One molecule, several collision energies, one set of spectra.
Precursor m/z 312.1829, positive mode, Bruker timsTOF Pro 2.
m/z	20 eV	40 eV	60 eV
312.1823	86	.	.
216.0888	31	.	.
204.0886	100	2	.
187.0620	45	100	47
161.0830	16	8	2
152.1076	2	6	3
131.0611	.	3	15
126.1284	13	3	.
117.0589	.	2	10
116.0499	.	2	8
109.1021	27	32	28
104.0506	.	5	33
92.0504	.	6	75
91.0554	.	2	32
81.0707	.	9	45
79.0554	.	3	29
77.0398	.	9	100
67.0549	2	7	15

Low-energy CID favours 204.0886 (C9H10N5O+), whereas high-energy CID favours 77.0398 (C6H5+).
- Name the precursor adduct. [M+H]+
- Which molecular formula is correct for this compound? C17H21N5O
- Structure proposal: O=C(Nc1cnn(-c2ccccc2)n1)N1CCC1C1CCCC1
